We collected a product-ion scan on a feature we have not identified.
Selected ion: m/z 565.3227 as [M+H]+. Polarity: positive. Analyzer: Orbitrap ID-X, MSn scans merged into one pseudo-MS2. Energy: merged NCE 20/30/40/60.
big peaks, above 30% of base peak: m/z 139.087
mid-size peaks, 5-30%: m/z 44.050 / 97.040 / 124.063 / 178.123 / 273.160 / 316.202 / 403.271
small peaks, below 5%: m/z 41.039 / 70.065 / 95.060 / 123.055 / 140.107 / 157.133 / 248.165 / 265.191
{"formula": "C28H44N4O8", "smiles": "Cc1cc(OCCCNCC(C)(C)C(N)=O)ccc1Cc1c(OC2OC(CO)C(O)C(O)C2O)n[nH]c1C(C)C", "name": "Mizagliflozin"}
